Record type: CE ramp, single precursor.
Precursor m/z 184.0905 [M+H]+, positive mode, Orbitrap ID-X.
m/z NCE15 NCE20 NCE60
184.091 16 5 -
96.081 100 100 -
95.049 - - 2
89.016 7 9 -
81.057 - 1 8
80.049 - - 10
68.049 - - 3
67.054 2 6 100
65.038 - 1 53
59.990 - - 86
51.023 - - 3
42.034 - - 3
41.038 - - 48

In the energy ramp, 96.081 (C6H10N+) starts as the base peak and 67.054 (C5H7+) ends as it.
What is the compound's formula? C8H13N3S. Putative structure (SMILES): C#CC(C)(C)N1CNC(=S)NC1.
